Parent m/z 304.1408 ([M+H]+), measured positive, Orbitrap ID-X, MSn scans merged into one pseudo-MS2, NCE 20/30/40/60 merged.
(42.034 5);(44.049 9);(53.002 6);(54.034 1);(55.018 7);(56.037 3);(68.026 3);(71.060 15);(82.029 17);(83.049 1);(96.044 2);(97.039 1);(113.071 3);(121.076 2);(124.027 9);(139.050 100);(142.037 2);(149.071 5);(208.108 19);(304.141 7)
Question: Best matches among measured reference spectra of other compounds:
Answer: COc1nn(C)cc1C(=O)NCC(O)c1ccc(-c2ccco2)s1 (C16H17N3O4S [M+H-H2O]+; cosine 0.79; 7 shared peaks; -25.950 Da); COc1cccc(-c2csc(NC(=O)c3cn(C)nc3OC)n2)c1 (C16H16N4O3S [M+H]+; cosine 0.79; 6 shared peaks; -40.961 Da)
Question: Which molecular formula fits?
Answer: C14H17N5O3
Question: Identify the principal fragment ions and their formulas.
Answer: 208.108 C10H14N3O2+, 139.050 C6H7N2O2+, 82.029 C4H4NO+
Question: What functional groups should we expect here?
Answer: amide; methoxy; pyrrolidine; pyrazole
Question: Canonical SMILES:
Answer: COc1nn(C)cc1C(=O)N1CCC(Oc2cccnn2)C1
